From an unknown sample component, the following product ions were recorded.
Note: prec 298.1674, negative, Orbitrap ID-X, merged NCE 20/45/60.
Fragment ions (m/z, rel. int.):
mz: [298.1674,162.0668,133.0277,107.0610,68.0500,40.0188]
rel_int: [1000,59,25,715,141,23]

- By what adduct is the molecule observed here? [M-H]-
- Which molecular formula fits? C16H21N5O
- Structure, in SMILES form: CCCc1nccnc1NC(=O)c1cc(C2CC2)nn1CC
